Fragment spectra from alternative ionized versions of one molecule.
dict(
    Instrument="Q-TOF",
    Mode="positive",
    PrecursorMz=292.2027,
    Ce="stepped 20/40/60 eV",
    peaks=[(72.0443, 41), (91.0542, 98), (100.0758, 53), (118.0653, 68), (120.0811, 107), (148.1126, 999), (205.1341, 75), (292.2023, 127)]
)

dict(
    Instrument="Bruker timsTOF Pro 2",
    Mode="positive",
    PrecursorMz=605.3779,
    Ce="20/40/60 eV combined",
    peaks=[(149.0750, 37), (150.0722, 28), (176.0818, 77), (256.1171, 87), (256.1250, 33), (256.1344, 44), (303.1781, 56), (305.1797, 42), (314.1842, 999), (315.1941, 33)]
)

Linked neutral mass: 291.1954 from 292.2027 as [M+H]+; 291.1943 from 605.3779 as [2M+Na]+
Predicted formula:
C16H25N3O2
Can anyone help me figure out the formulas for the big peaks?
from the [M+H]+ precursor, 205.1341 C12H17N2O+, 148.1126 C10H14N+, 120.0811 C8H10N+, 118.0653 C8H8N+, 91.0542 C7H7+
Title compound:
3-{2-[ethyl(methyl)amino]-2-phenylacetamido}-N,N-dimethylpropanamide
Which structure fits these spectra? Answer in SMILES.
CCN(C)C(C(=O)NCCC(=O)N(C)C)c1ccccc1
